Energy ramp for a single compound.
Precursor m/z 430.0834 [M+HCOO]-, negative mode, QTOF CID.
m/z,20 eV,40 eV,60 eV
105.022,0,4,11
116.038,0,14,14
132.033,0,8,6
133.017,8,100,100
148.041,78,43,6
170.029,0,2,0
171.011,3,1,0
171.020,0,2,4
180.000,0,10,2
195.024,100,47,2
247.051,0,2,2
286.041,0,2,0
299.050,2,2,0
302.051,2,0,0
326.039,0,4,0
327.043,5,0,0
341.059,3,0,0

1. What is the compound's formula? C17H15N5O4S
2. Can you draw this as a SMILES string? S(C)(=O)(=O)c1ccc(-n2nnnc2COc2ccc(C#N)cc2OC)cc1
